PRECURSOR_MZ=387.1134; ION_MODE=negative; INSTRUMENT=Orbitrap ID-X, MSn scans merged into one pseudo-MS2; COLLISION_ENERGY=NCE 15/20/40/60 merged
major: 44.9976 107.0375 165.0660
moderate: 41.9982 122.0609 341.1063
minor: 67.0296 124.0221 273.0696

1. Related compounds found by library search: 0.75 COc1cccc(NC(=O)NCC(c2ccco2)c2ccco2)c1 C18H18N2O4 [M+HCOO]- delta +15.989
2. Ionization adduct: [M+HCOO]-
3. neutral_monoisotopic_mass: 342.1150
4. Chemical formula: C17H18N4O2S
5. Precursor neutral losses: CH2O2 (formic acid from the adduct) to 341.1063
6. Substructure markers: 41.9982 = cyanate
7. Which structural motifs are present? methoxy; urea; benzene ring; thiophene; pyrazole
8. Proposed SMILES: COc1ccccc1NC(=O)NCC(c1cccs1)n1cccn1
